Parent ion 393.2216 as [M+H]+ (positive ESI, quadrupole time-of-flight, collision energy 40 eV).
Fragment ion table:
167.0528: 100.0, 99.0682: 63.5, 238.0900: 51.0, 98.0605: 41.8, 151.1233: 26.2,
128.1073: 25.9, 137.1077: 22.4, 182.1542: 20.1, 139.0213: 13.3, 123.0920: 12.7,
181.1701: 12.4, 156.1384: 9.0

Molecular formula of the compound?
C21H32N2O3S
Putative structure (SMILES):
COc1ccc(SC(C)C(=O)N2CCN(C(=O)C(C)(C)C)CC2(C)C)cc1
